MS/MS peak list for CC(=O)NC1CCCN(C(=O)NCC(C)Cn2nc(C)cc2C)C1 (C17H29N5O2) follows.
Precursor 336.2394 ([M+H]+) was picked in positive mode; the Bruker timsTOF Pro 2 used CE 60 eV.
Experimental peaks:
ABUNDANT: 84.0814 [C5H10N+],97.0766 [C5H9N2+],109.0764 [C6H9N2+],151.1235 [C9H15N2+]
LESS ABUNDANT: 126.0919 [C7H12NO+],127.0873 [C6H11N2O+],169.0976 [C8H13N2O2+],194.1296 [C10H16N3O+]
LOW ABUNDANCE: 82.0658 [C5H8N+],95.0606 [C5H7N2+],100.0768 [C5H10NO+]
